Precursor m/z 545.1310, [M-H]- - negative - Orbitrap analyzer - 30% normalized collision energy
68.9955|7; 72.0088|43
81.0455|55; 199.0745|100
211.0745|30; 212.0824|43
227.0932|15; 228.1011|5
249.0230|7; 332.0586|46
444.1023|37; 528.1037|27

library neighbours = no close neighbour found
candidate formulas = C25H22ClF3N6O3 (-2.1 ppm), C26H34ClF2O2PS2 (-2.1 ppm), C17H24Cl2F4N10O2 (-2.6 ppm), C26H26ClF2N4O3P (-3.0 ppm), C26H20ClF5N6 (+4.5 ppm); 347 CHNOPSFCl formulas within 5 ppm
formula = C25H22ClF3N6O3
name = Telotristat
smiles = Cc1ccn(-c2cc(Cl)ccc2C(Oc2cc(-c3ccc(CC(N)C(=O)O)cc3)nc(N)n2)C(F)(F)F)n1
